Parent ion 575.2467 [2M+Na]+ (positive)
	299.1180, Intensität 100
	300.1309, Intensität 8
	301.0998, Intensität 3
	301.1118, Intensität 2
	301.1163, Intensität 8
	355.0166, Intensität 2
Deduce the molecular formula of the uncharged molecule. C15H20N2OS. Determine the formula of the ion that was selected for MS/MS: C30H40N4NaO2S2+. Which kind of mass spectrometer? Bruker timsTOF Pro 2. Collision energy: stepped 20/40/60 eV. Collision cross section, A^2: 236.2.
